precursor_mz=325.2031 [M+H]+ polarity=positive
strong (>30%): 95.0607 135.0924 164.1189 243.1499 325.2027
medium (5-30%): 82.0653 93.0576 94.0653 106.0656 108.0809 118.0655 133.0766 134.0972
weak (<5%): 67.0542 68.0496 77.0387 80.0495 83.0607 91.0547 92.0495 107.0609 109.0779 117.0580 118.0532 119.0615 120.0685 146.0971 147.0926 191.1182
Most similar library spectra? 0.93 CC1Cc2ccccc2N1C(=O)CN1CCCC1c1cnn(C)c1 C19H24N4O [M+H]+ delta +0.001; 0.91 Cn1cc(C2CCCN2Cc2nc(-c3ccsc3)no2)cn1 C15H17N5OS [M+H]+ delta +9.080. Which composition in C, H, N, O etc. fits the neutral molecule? C19H24N4O. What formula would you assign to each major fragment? 243.1499 C15H19N2O+, 164.1189 C9H14N3+, 135.0924 C8H11N2+, 133.0766 C8H9N2+, 108.0809 C7H10N+, 95.0607 C5H7N2+, 94.0653 C6H8N+, 82.0653 C5H8N+. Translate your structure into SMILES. Cn1cc(C2CCCN2CC(=O)N2CCCc3ccccc32)cn1. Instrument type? Bruker timsTOF Pro 2. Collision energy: 20/40/60 eV combined. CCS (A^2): 177.0.
